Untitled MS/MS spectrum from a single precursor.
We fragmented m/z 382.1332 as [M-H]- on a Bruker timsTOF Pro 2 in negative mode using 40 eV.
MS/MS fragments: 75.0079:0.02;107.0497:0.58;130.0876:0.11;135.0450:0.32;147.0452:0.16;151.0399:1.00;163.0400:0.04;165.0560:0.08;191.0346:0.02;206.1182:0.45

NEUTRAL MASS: 383.1403
FRAGMENTS: 206.1182 C12H16NO2-; 151.0399 C8H7O3-; 147.0452 C9H7O2-; 135.0450 C8H7O2-; 107.0497 C7H7O-
FORMULA: C18H25NO6S
GROUPS: ester; amide; phenol; benzene ring
SMILES: Cc1ccc(O)c(C(=O)OCC(=O)N(CC(C)C)C2CCS(=O)(=O)C2)c1
